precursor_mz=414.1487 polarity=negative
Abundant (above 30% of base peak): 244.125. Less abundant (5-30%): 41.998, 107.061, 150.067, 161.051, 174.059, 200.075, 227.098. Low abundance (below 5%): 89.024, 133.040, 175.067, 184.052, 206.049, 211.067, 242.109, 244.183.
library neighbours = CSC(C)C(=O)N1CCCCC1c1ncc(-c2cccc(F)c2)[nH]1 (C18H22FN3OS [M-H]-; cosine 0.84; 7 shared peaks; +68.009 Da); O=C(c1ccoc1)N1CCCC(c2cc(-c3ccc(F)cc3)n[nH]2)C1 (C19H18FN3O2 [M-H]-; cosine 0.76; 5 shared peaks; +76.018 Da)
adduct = [M+Cl]-
candidate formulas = C16H22F5N5 (-0.6 ppm), C24H21N5 (-1.0 ppm), C12H28ClF2N5O4 (-1.3 ppm), C13H23F2N7O4 (+3.5 ppm), C21H22FN5O (-4.1 ppm); 32 CHNOPSFCl formulas within 5 ppm
formula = C21H22FN5O
fragments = 244.125 C14H15FN3-, 227.098 C14H12FN2-, 200.075 C12H9FN2-, 150.067 C7H8N3O-, 41.998 CNO-
smiles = O=C(CCc1cncnc1)N1CCCCC1c1ncc(-c2cccc(F)c2)[nH]1
instrument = Orbitrap ID-X
collision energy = NCE 60%
